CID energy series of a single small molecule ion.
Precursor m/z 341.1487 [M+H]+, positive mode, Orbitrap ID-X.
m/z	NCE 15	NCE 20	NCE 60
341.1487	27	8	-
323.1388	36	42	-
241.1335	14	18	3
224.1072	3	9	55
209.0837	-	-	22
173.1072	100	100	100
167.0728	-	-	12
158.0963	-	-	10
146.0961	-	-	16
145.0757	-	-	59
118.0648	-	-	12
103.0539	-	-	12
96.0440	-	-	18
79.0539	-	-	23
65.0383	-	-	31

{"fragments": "323.1388 C19H19N2O3+; 241.1335 C15H17N2O+; 224.1072 C15H14NO+; 209.0837 C14H11NO+; 173.1072 C11H13N2+; 167.0728 C12H9N+; 146.0961 C10H12N+; 145.0757 C9H9N2+", "formula": "C19H20N2O4", "smiles": "CCc1ccc(C2CC(c3ccco3)=NN2C(=O)CCC(=O)O)cc1"}
